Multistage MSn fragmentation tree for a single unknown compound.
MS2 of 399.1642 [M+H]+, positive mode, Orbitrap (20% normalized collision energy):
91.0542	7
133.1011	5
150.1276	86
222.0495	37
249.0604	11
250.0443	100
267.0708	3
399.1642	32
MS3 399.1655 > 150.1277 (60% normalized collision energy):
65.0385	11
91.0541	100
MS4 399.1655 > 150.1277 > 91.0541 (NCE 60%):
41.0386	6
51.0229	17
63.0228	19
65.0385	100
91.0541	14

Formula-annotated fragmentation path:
C21H24FN4OS+ -(C11H8FN3OS)-> C10H16N+ -(C3H9N)-> C7H7+
MolecularFormula: C21H23FN4OS
Connectivity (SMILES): CC(CCc1ccccc1)NC(=O)C(C)Sc1n[nH]c(-c2ccccc2F)n1
